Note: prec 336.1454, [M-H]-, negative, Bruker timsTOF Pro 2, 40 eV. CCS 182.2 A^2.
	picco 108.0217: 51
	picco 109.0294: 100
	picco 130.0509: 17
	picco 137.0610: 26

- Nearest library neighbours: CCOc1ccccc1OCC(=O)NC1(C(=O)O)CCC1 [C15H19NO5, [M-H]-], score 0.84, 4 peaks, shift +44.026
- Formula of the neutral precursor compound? C17H23NO6
- Give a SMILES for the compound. CCOc1ccccc1OCCCC(=O)N1CCOCC1C(=O)O
- Proposed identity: 4-[4-(2-ethoxyphenoxy)butanoyl]morpholine-3-carboxylic acid
